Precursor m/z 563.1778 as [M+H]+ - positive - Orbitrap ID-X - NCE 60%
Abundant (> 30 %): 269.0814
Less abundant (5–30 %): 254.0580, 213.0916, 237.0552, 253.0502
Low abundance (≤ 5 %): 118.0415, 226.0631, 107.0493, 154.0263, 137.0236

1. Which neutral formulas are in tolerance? C27H37Cl2FO5S (-3.1 ppm), C25H23F5N8S (+3.3 ppm), C27H30O13 (+3.3 ppm), C19H31F5O13 (+3.6 ppm), C18H36Cl2N8O4S2 (+4.8 ppm); 346 CHNOPSFCl formulas within 5 ppm
2. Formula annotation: C27H30O13
3. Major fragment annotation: 269.0814 C16H13O4+; 254.0580 C15H10O4+; 253.0502 C15H9O4+; 237.0552 C15H9O3+; 226.0631 C14H10O3+; 118.0415 C8H6O+
4. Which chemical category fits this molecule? Isoflavonoids / Isoflavonoid O-glycosides
5. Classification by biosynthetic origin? Shikimates and Phenylpropanoids; Isoflavonoids; Isoflavones
6. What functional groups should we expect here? alcohol; methoxy; glycoside; benzene ring
7. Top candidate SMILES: COc1ccc(-c2coc3cc(OC4OC(CO)C(O)C(O)C4OC4OCC(O)(CO)C4O)ccc3c2=O)cc1
8. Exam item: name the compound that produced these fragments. Glycyroside
9. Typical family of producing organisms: Fabaceae
